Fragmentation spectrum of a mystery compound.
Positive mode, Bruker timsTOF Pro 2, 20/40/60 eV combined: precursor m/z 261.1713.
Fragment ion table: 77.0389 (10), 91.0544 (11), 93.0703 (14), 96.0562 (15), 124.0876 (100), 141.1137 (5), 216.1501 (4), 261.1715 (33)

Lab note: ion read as [M+H-NH3]+, so M = 261.1713 + 16.0193 = 277.1906 Da.
Within 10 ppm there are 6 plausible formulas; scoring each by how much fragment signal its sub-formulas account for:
C14H23N5O +1.1 ppm, 100%
C11H24FN5O2 -3.0 ppm, 87%
C12H28N3O2P -4.8 ppm, 87%
C13H28ClN3O -5.5 ppm, 79%
Note: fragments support C14H23N5O best. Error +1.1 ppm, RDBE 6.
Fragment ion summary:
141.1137 C6H13N4+, loss of C8H8O
124.0876 C6H10N3+, loss of C8H11NO
96.0562 C4H6N3+, loss of C10H15NO
93.0703 C7H9+, loss of C7H12N4O
91.0544 C7H7+, loss of C7H14N4O
77.0389 C6H5+, loss of C8H16N4O
Substructure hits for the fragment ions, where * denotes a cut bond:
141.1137 *NCc1nn(CC)nc1C
124.0876 *Cc1nn(CC)nc1C
93.0703 *C1CC2CC(*)C2C1
91.0544 *C1CC2CC(*)C2C1
The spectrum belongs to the C14H23N5O compound CCn1nc(C)c(CNC(=O)C2CC3CC(N)C3C2)n1.
